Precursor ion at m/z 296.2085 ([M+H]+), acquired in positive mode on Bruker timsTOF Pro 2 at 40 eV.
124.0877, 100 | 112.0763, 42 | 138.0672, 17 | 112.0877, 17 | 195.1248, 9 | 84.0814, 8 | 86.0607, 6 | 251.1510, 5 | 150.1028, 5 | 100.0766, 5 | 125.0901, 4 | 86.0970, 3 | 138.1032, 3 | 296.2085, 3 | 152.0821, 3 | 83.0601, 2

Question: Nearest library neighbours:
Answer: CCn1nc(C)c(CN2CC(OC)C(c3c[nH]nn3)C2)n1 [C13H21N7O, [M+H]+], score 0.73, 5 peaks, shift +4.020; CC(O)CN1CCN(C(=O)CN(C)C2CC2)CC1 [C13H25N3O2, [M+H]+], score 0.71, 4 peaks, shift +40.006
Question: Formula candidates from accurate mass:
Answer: C14H25N5O2 (+1.3 ppm), C11H26FN5O3 (-2.5 ppm), C9H26ClN9 (+4.2 ppm), C13H29NO6 (+5.9 ppm); 7 CHNOPSFCl formulas within 10 ppm
Question: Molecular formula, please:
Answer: C14H25N5O2
Question: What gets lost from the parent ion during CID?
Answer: C2H7N (dimethylamine or ethylamine) to 251.1510
Question: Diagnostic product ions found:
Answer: 100.0766 = methylene-morpholinium
Question: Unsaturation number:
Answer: 5
Question: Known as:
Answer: N-(1,3-dimethyl-1H-pyrazol-5-yl)-2-{2-[(dimethylamino)methyl]morpholin-4-yl}acetamide
Question: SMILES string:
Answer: Cc1cc(NC(=O)CN2CCOC(CN(C)C)C2)n(C)n1
